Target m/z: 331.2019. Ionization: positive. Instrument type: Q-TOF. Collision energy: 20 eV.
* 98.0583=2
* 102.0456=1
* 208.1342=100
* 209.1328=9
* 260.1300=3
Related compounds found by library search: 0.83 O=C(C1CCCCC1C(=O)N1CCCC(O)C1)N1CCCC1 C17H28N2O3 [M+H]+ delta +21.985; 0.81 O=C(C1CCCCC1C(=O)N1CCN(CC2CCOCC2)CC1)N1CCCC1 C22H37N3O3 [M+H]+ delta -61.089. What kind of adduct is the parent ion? [M+H]+. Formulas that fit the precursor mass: C19H26N2O3 (+0.9 ppm), C14H27ClN6O (+3.4 ppm), C19H26F4 (-7.4 ppm), C15H22N8O (+9.0 ppm), C11H27FN4O6 (+9.6 ppm); 25 CHNOPSFCl formulas within 10 ppm. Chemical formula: C19H26N2O3. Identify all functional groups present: amide; phenol; benzene ring; pyrrolidine. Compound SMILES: Cc1ccc(O)c(NC(=O)C2CCCCC2C(=O)N2CCCC2)c1. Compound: N-(2-hydroxy-5-methylphenyl)-2-(pyrrolidine-1-carbonyl)cyclohexane-1-carboxamide.
